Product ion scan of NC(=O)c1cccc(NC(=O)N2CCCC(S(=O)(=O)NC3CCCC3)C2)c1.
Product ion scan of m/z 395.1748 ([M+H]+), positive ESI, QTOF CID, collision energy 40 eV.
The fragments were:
84.0817|100, 110.0604|3,
118.0290|3, 127.0874|7,
146.0241|26, 163.0507|2,
165.0710|2, 191.0491|67,
229.0982|6, 293.0596|5,
310.0853|3
Ion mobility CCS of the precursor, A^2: 196.3
